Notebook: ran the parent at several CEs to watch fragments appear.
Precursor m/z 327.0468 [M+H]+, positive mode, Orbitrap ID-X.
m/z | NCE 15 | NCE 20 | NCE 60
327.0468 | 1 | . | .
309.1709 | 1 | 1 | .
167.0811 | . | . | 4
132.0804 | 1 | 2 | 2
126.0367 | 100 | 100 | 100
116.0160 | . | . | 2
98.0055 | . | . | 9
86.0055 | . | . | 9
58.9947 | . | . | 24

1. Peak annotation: 126.0367 C6H8NS+
2. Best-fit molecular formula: C13H14N2O4S2
3. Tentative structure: CC(C)(NS(=O)(=O)c1cccc(C(=O)O)c1)c1nccs1
